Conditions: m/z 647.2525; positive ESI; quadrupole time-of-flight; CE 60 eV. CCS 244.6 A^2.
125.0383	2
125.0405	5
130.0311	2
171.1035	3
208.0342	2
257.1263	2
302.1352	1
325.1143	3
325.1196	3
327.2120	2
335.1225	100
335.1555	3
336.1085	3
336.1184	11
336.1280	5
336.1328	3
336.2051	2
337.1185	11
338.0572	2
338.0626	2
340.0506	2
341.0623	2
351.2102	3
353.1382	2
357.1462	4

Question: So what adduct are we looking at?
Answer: [2M+Na]+
Question: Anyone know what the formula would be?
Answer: C15H21FN2O2S
Question: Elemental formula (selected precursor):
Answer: C30H42F2N4NaO4S2+
Question: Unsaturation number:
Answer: 6
Question: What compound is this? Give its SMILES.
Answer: CC(C)Oc1ccc(CNC(=O)N2CCSCC2)cc1F
